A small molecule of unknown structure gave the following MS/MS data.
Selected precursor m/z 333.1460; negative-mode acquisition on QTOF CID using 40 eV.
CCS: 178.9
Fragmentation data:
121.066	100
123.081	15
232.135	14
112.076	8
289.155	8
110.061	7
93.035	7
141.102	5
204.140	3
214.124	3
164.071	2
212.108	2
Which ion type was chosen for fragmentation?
[M-H]-
Neutral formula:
C17H22N2O5
Assigned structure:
CNC(=O)C1CCC(C(=O)O)N(C(=O)c2occ3c2CCCC3)C1
Structure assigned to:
(2S,5S)-5-(methylcarbamoyl)-1-(4,5,6,7-tetrahydro-2-benzofuran-1-carbonyl)piperidine-2-carboxylic acid
